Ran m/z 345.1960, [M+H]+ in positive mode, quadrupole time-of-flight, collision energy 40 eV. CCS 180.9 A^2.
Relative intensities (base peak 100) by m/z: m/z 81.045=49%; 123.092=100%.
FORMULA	C15H28N4O3S
SMILES	CCCn1cc(CN2CCCN(S(=O)(=O)CCOC)CC2)cn1
NAME	1-(2-methoxyethanesulfonyl)-4-[(1-propyl-1H-pyrazol-4-yl)methyl]-1,4-diazepane
